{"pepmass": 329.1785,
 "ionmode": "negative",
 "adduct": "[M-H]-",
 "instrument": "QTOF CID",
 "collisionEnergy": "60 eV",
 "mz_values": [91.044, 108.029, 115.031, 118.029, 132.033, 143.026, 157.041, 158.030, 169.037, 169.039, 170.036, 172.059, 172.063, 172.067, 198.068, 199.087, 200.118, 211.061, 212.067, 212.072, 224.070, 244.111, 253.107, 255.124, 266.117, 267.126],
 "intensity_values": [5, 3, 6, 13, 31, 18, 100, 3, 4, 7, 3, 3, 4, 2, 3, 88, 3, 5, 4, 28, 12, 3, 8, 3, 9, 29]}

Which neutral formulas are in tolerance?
C18H23FN4O (+0.6 ppm), C15H24F2N4O2 (-2.9 ppm), C13H23F5N4 (+4.5 ppm), C18H26N4S (-6.2 ppm), C10H24F2N6O4 (+9.3 ppm); 31 CHNOPSFCl formulas within 10 ppm
Proposed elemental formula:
C18H23FN4O
Functional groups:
amide; benzene ring; aryl fluoride
Any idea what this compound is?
N-(2-fluoro-5-{5H,6H,7H,8H,9H-[1,2,4]triazolo[4,3-a]azepin-3-yl}phenyl)pentanamide
Candidate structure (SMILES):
CCCCC(=O)Nc1cc(-c2nnc3n2CCCCC3)ccc1F
